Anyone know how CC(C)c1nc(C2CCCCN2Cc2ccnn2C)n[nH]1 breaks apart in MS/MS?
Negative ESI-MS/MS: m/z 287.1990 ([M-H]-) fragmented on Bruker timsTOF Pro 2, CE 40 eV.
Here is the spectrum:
over 30% | 136.0878 287.1979 205.1452
5 to 30% | 135.0671 123.0796 271.1671 191.1308 149.0954
up to 5% | 178.1346 164.1192 162.1046 163.1089 121.0639 163.0992 120.0550
